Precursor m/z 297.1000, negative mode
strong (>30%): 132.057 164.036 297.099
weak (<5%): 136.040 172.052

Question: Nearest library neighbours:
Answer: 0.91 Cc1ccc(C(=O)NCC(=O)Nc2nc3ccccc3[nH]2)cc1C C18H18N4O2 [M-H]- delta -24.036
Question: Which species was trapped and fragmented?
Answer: [M-H]-
Question: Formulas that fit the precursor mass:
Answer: C15H14N4O3 (+2.3 ppm), C10H20FN2O5P (-7.1 ppm), C13H24Cl2O3 (-10.0 ppm); 38 CHNOPSFCl formulas within 10 ppm
Question: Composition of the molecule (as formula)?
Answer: C15H14N4O3
Question: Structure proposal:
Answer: Cc1occc1C(=O)NCC(=O)Nc1nc2ccccc2[nH]1
Question: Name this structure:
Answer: N-(1H-1,3-benzodiazol-2-yl)-2-[(2-methylfuran-3-yl)formamido]acetamide
Question: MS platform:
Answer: Bruker timsTOF Pro 2
Question: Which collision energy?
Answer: 20 eV
Question: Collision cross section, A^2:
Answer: 172.8
